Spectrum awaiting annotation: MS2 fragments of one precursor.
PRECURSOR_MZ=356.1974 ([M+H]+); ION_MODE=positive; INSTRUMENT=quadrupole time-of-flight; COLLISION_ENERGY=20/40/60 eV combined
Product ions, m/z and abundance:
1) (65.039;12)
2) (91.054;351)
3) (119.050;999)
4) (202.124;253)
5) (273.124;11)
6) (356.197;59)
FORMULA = C20H25N3O3
SMILES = Cc1cccc(C(=O)N2CCCCC2c2nnc(C3CCOCC3)o2)c1
